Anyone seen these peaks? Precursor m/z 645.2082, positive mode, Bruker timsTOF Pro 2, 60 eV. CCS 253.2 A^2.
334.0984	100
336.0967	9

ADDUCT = [2M+Na]+
NEUTRAL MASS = 311.1092
FORMULA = C17H17N3OS
